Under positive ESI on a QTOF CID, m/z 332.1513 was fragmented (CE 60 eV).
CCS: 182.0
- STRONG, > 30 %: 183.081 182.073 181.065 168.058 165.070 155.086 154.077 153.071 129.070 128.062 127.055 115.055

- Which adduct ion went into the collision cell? [M+H]+
- Neutral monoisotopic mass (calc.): 331.1433
- Suggest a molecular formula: C19H17N5O
- Functional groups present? benzene ring, pyrimidine
- Compound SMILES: Cc1cc(NCc2cccc(Oc3ccccc3)c2)n2ncnc2n1
